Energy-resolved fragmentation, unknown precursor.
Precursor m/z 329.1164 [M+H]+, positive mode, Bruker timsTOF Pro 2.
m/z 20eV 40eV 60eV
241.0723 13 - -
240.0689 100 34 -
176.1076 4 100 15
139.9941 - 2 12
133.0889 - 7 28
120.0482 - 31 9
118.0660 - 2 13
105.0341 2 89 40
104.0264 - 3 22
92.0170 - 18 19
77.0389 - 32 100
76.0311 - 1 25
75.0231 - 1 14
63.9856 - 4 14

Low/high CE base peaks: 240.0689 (C11H14NO3S+) / 77.0389 (C6H5+).
- What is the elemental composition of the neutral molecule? C14H20N2O5S
- SMILES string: CCN(CC)S(=O)(=O)c1ccc(C(=O)NCC(=O)OC)cc1
